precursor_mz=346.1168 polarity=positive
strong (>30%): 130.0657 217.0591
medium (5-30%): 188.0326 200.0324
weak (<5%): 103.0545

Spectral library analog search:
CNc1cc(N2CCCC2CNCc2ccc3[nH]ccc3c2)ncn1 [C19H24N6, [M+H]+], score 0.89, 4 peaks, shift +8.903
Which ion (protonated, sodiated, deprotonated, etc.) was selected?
[M+H]+
Based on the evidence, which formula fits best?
C18H14F3N3O
Fragment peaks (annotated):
217.0591 C9H8F3N2O+; 200.0324 C9H5F3NO+; 188.0326 C8H5F3NO+
Assigned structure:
CC(NCc1nc2cc(C(F)(F)F)ccc2o1)c1ccc(C#N)cc1
Which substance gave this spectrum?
4-[1-({[5-(trifluoromethyl)-1,3-benzoxazol-2-yl]methyl}amino)ethyl]benzonitrile
MS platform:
Bruker timsTOF Pro 2
Which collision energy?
20 eV
CCS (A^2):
186.8
